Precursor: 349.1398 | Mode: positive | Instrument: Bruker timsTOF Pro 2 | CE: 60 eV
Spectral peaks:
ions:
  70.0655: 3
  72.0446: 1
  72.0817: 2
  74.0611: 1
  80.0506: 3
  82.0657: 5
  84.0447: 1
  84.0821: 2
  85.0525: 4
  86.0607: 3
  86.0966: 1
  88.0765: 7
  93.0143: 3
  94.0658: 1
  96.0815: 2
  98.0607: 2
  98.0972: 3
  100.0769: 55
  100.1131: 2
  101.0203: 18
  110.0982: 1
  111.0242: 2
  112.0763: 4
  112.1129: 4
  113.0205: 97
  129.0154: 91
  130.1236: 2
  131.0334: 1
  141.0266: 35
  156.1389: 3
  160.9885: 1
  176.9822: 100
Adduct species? [M+H]+
What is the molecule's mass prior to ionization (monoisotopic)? 348.1319
Precursor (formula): C15H23F2N2O3S+
Top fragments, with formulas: 176.9822 C6H3F2O2S+; 113.0205 C6H3F2+; 112.1129 C7H14N+; 112.0763 C6H10NO+; 100.0769 C5H10NO+; 88.0765 C4H10NO+; 85.0525 C4H7NO+; 82.0657 C5H8N+
Peak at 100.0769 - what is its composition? C5H10NO+
Single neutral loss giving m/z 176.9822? C9H20N2O
Any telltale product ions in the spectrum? 100.0769 = methylene-morpholinium
Molecular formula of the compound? C15H22F2N2O3S
Compute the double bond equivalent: 5
Functional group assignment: tertiary amine, sulfonamide, benzene ring, morpholine, aryl fluoride
SMILES: CC(C)CN1CCOC(CNS(=O)(=O)c2c(F)cccc2F)C1
